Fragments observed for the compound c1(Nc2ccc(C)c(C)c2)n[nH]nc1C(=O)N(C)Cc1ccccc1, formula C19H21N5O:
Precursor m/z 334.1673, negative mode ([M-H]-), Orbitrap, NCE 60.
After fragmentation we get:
41.0027 6
42.0092 10
66.0091 3
85.0401 4
102.0342 3
120.0812 14
130.0654 6
145.0763 100
184.0633 5
